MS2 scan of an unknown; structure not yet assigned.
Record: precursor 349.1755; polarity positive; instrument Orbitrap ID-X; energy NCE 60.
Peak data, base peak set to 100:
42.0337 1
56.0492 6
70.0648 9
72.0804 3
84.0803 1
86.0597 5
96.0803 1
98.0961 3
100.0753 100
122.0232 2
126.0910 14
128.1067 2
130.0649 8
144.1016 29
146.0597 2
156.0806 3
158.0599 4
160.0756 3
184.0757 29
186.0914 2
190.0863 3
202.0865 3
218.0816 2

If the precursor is [M+H]+, then M = 349.1755 - 1.0073 = 348.1682 Da.
Q: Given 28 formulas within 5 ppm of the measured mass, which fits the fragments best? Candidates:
C18H24N2O5 -0.9 ppm, 100%
C9H26FN6O5P -1.2 ppm, 87%
C11H24N8O3S -2.8 ppm, 90%
C11H21FN8O4 +3.6 ppm, 90%
C19H20N6O -4.7 ppm, 83%
Most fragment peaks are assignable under C18H24N2O5, so it is kept (-0.9 ppm, RDBE 8).
What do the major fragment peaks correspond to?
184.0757 C12H10NO+, loss of C6H15NO4
144.1016 C7H14NO2+, loss of C11H11NO3
130.0649 C9H8N+, loss of C9H17NO5; indolylmethyl (quinolinium)
126.0910 C7H12NO+, loss of C11H13NO4
100.0753 C5H10NO+, loss of C13H15NO4; methylene-morpholinium
70.0648 C4H8N+, loss of C14H17NO5
56.0492 C3H6N+, loss of C15H19NO5
Bond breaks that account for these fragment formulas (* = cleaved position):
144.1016 *CC(O)CN1CCOCC1
130.0649 *Cc1c[nH]c2ccc(*)cc12
126.0910 *CC(*)CN1CCOCC1
100.0753 *CN1CCOCC1
The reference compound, COC(=O)Cc1c[nH]c2ccc(OCC(O)CN3CCOCC3)cc12, has the formula C18H24N2O5.
